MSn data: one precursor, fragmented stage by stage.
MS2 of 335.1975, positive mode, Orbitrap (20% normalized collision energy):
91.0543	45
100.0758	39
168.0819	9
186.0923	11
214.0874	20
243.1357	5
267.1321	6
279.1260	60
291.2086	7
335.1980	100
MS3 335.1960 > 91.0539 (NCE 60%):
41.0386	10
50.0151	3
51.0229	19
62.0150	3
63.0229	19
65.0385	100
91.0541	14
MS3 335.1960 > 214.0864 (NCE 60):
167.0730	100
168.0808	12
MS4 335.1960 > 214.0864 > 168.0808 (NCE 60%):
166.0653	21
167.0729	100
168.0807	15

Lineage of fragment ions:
C18H27N2O4+ -(C11H20N2O4)-> C7H7+
C18H27N2O4+ -(C5H15NO2)-> C13H12NO2+ -(CH2O2)-> C12H10N+
Question: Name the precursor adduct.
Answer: [M+H]+
Question: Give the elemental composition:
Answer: C18H26N2O4
Question: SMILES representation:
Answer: O=C(OCc1ccccc1)N1CCCC(O)(CN2CCOCC2)C1
